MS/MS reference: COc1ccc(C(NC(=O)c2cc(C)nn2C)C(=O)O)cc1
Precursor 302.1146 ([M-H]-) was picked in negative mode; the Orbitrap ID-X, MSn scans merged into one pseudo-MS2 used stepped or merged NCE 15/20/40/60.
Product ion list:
41.998 0.03 = CNO- / 52.019 0.04 / 54.035 1.00 / 90.035 0.03 / 93.035 0.05 = C6H5O- / 95.061 0.29 = C5H7N2- / 118.030 0.20 = C7H4NO- / 120.045 0.50 = C7H6NO- / 121.030 0.02 = C7H5O2- / 242.093 0.39 = C13H12N3O2- / 258.124 0.81 = C14H16N3O2-
